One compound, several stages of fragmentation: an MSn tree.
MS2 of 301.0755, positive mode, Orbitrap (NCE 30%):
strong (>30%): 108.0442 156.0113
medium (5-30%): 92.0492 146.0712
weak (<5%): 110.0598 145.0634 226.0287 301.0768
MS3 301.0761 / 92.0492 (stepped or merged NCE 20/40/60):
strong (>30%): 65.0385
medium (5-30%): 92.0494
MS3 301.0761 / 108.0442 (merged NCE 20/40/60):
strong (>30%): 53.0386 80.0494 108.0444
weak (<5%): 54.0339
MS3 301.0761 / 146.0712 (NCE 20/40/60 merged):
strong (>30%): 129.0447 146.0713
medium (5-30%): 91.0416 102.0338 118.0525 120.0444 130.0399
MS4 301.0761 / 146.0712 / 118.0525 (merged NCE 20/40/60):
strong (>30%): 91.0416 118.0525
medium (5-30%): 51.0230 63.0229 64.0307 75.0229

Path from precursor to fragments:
C14H13N4O2S+, minus C8H7N3O2S gives C6H6N+
C14H13N4O2S+, minus C6H5NO2S gives C8H8N3+, minus CH2N gives C7H6N2+
Name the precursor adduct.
[M+H]+
Write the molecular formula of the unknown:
C14H12N4O2S
Give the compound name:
sulfaquinoxaline
Deduced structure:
Nc1ccc(S(=O)(=O)Nc2cnc3ccccc3n2)cc1
